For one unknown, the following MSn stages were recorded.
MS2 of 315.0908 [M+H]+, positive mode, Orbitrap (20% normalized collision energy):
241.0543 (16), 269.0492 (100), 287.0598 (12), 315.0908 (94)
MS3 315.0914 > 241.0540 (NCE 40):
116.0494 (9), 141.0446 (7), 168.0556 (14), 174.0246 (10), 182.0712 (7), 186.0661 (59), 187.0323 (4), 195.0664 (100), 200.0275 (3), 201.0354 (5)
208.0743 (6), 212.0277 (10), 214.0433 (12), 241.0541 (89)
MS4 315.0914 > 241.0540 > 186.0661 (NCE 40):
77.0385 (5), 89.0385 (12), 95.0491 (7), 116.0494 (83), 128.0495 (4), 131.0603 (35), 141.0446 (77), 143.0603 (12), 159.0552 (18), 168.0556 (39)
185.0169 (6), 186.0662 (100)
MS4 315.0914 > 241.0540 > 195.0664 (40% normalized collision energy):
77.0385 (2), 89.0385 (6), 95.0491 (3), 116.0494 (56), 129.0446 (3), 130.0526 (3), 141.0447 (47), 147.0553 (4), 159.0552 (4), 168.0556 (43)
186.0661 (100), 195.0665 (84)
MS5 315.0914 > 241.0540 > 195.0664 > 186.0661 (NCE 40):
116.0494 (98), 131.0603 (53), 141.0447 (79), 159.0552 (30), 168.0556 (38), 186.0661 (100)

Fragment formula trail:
C15H15N4O2S+ -(C3H6O2)-> C12H9N4S+ -(CH2S)-> C11H7N4+
Which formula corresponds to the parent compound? C15H14N4O2S
Inferred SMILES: c1ccccc1-n1ncc2c(SCC(=O)OCC)ncnc21
